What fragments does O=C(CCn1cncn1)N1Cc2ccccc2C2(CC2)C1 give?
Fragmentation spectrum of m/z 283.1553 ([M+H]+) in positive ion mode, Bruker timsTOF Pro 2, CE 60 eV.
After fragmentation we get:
143.0861 : 2 C11H11+
142.0766 : 3 C11H10+
141.0703 : 5 C11H9+
128.0625 : 100 C10H8+
127.0548 : 17 C10H7+
115.0547 : 11 C9H7+
91.0545 : 3 C7H7+
